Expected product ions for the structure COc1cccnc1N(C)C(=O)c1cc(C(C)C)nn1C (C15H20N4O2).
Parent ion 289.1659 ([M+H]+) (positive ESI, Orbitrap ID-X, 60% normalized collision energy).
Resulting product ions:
151.0866:100 78.0338:99 96.0444:55 150.0424:25 81.0447:24 164.1183:23 109.0397:20 123.0917:15 108.0444:14 134.0713:14 123.0553:12 108.0682:11
